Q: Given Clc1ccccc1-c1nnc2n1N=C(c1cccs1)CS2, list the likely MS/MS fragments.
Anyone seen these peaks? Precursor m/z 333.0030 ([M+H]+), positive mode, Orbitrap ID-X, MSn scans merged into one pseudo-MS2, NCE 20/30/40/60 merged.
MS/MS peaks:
| m/z | rel. int. | ion |
|---|---|---|
| 43.0291 | 56 |  |
| 57.9871 | 119 | C2H2S+ |
| 58.9949 | 87 |  |
| 59.9902 | 81 |  |
| 75.0228 | 85 | C6H3+ |
| 87.0010 | 135 |  |
| 120.0442 | 52 |  |
| 130.0398 | 155 |  |
| 137.0025 | 141 |  |
| 138.0103 | 468 |  |
| 180.0323 | 62 | C8H7ClN3+ |
| 194.9778 | 80 | C8H4ClN2S+ |
| 212.0044 | 235 | C8H7ClN3S+ |
| 224.0044 | 999 | C9H7ClN3S+ |
| 333.0028 | 784 | C14H10ClN4S2+ |
